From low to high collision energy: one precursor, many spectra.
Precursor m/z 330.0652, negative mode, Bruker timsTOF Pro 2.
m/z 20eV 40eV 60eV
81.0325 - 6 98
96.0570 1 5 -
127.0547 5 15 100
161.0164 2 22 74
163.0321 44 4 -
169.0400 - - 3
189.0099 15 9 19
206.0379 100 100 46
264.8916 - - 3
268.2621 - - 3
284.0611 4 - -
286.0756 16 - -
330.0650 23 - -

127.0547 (C10H7-) becomes the base peak at high energy, while 206.0379 (C11H9ClNO-) holds that role at low energy.
Q: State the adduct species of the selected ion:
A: [M-H]-
Q: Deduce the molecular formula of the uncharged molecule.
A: C16H14ClN3O3
Q: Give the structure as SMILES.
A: O=C(O)Cn1ccc(NC(=O)C2C3Cc4c(Cl)cccc4C32)n1
